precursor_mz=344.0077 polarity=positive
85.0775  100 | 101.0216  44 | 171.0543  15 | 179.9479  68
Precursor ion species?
[M+H]+
What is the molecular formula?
C12H14BrN3O2S
What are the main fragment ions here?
85.0775 C4H9N2+
What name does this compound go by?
3-bromo-5-[(2-methylpiperazin-1-yl)sulfonyl]benzonitrile
Enter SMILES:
CC1CNCCN1S(=O)(=O)c1cc(Br)cc(C#N)c1
Instrument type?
Bruker timsTOF Pro 2
Energy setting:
60 eV
Collision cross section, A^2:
198.1
